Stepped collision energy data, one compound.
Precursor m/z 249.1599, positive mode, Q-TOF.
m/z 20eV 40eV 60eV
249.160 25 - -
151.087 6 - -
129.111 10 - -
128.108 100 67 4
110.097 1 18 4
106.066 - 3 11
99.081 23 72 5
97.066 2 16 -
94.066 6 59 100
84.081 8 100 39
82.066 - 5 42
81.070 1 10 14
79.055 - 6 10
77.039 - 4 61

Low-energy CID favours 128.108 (C7H14NO+), whereas high-energy CID favours 94.066 (C6H8N+).
{"adduct": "[M+H]+", "fragments": "128.108 C7H14NO+; 110.097 C7H12N+; 106.066 C7H8N+; 99.081 C6H11O+; 97.066 C6H9O+; 94.066 C6H8N+; 84.081 C5H10N+; 82.066 C5H8N+", "formula": "C14H20N2O2", "smiles": "CC(NCC(=O)Nc1ccccc1)C1CCCO1"}
